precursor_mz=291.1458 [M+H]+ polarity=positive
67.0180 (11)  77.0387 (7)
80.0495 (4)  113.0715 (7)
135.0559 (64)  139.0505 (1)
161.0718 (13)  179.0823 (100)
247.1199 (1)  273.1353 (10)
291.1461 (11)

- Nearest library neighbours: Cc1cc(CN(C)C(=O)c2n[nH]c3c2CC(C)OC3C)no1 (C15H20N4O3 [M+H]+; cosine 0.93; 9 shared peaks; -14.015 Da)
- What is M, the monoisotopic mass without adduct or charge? 290.1379
- Molecular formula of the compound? C14H18N4O3
- Fragment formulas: 273.1353 C14H17N4O2+; 179.0823 C9H11N2O2+; 161.0718 C9H9N2O+; 135.0559 C7H7N2O+; 113.0715 C5H9N2O+; 67.0180 C4H3O+
- SMILES: CC1Cc2c(C(=O)N(C)Cc3ccon3)n[nH]c2C(C)O1
- MS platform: Bruker timsTOF Pro 2
- Energy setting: 20/40/60 eV combined
- CCS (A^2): 167.1
